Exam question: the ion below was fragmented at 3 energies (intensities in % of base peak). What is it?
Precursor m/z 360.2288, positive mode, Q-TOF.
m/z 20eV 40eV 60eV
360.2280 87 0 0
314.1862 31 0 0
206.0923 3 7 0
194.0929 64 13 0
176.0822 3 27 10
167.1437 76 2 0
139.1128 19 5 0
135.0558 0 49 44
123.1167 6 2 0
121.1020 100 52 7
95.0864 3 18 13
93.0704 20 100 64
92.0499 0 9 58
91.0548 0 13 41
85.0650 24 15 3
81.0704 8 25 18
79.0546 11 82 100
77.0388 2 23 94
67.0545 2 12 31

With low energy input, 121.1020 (C9H13+) is the prominent product ion; with high energy input, 79.0546 (C6H7+) is.
Question: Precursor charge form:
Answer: [M+H]+
Question: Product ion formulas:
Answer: 314.1862 C18H24N3O2+, 194.0929 C9H12N3O2+, 176.0822 C9H10N3O+, 167.1437 C11H19O+, 139.1128 C9H15O+, 135.0558 C7H7N2O+, 121.1020 C9H13+, 95.0864 C7H11+
Question: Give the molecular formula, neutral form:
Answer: C20H29N3O3
Question: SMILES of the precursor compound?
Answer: CCOC1CC(N(C)C(=O)c2cc(C)c(C(N)=O)cn2)C12CCCCC2
